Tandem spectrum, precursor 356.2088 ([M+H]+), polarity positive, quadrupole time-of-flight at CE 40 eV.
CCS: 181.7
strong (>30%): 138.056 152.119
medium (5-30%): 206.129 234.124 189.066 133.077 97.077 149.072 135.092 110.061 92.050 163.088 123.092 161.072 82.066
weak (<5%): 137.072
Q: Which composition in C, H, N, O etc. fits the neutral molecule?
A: C19H25N5O2
Q: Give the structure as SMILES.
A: CCN1C(=O)CC(C(=O)N(C)Cc2ccccn2)C1c1nccn1CC
